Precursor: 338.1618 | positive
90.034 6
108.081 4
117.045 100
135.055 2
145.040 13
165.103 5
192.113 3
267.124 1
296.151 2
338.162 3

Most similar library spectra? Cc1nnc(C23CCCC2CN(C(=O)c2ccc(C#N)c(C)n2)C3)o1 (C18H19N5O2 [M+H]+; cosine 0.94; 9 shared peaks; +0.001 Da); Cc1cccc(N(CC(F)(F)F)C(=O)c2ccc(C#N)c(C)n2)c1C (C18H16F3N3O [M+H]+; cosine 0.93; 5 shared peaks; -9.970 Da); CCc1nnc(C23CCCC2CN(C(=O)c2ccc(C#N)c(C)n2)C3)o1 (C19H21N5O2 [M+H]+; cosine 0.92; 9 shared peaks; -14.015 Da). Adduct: [M+H]+. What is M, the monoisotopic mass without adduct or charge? 337.1539. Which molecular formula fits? C18H19N5O2. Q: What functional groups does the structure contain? amide; nitrile; pyridine; pyrrolidine. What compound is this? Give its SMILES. c1nc(C(=O)N2CC3CCCC3(c3nnc(C)o3)C2)c(C)cc1C#N. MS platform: Bruker timsTOF Pro 2. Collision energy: 40 eV. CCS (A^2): 181.1.
